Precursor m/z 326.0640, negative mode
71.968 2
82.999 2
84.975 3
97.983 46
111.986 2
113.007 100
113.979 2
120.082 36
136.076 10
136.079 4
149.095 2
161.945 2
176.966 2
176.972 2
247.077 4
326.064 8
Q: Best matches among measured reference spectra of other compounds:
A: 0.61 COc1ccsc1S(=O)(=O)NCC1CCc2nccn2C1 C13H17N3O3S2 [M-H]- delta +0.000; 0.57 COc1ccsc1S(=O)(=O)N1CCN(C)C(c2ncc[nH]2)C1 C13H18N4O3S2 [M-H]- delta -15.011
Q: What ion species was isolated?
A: [M-H]-
Q: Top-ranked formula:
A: C13H17N3O3S2
Q: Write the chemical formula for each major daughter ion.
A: 120.082 C8H10N-; 113.007 C5H5OS-
Q: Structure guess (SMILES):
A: COc1ccsc1S(=O)(=O)Nc1cc(C2CCCC2)[nH]n1
Q: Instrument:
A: Bruker timsTOF Pro 2
Q: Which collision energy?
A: 40 eV
Q: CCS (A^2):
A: 174.0
